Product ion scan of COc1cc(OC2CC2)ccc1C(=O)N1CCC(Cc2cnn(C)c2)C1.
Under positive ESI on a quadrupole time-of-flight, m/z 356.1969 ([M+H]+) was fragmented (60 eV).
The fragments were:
strong (>30%): 103.055 151.040
medium (5-30%): 77.039 91.055 95.061 105.071 107.014 108.021 131.050 135.083 136.016 149.061 191.071
weak (<5%): 79.055 93.034 120.058 121.065 122.037 133.077 148.052
CCS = 185.9
